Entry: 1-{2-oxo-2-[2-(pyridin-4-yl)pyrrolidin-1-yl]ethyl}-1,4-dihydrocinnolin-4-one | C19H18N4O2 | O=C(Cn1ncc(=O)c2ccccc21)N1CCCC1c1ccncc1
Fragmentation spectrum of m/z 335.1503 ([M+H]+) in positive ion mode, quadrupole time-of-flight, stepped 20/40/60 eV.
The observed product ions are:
#MZ  rel. int.
335.1510  100
161.1082  14
159.0559  4
148.1001  20
147.0923  20
132.0815  14
132.0450  13
130.0658  20
119.0609  3
117.0579  6
106.0652  4
93.0577  8
80.0496  4
Ion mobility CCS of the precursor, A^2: 171.6
